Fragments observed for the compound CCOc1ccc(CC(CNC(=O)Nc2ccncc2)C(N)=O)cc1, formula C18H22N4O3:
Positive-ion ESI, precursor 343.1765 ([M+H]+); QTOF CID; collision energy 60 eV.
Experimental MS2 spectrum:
78.035 5
93.046 4
95.061 30
107.050 29
121.040 100
133.065 2
135.081 7
CCS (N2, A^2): 192.3
